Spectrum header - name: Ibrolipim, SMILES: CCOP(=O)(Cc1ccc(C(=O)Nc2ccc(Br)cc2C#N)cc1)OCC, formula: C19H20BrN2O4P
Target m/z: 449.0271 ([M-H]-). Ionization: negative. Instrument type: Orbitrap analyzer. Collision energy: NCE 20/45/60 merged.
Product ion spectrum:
(449.025 100%); (374.952 44%); (194.956 35%); (62.964 28%); (78.959 24%); (78.919 14%); (392.963 8%); (311.989 7%); (326.976 6%); (420.994 6%); (153.011 3%)
